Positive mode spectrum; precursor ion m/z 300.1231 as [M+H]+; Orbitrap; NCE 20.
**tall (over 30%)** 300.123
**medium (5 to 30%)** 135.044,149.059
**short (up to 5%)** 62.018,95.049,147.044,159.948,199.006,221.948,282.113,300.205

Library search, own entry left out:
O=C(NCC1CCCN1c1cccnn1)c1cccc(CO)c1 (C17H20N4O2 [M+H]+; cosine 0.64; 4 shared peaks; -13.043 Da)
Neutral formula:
C17H17NO4
Which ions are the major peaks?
282.113 C17H16NO3+, 149.059 C9H9O2+, 135.044 C8H7O2+
Precursor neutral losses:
H2O (water) to 282.113
Which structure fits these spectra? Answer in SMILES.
c1(C(=O)NCc2cccc(C(=O)O)c2)ccc(OCC)cc1
